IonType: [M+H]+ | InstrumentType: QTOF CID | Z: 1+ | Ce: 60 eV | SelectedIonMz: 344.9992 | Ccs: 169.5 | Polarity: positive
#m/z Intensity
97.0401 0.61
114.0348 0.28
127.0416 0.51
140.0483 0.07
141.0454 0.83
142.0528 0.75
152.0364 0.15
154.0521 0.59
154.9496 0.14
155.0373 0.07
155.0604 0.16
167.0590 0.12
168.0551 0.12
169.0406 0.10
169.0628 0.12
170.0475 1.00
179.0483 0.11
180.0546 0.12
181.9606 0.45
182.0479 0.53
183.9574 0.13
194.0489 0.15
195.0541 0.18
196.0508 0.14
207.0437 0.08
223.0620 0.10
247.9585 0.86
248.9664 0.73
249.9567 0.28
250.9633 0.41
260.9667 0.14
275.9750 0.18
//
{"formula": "C14H9BrN4O2", "smiles": "c1(Cn2cc(C#N)c(=O)c3cc(Br)ccc32)noc(C)n1", "name": "6-bromo-1-[(5-methyl-1,2,4-oxadiazol-3-yl)methyl]-4-oxo-1,4-dihydroquinoline-3-carbonitrile"}
